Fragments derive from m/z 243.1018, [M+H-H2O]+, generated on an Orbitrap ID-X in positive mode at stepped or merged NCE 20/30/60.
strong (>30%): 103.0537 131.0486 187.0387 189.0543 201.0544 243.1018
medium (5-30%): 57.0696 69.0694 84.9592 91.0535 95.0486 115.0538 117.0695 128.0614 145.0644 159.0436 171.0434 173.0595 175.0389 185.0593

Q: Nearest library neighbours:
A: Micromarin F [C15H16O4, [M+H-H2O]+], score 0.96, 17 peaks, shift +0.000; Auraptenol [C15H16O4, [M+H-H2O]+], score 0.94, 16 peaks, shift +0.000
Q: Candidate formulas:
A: C15H16O4 (+0.9 ppm), C10H19F3O2S (-2.7 ppm), C12H17FO5 (-3.5 ppm), C10H17ClN4O2 (+4.2 ppm), C9H17N4O3P (+4.8 ppm); 11 CHNOPSFCl formulas within 5 ppm
Q: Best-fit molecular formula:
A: C15H16O4
Q: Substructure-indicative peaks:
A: 91.0535 = benzyl/tropylium
Q: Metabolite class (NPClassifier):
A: Shikimates and Phenylpropanoids / Coumarins / Simple coumarins
Q: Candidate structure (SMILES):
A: COc1ccc2ccc(=O)oc2c1CC1OC1(C)C
Q: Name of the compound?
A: Meranzin
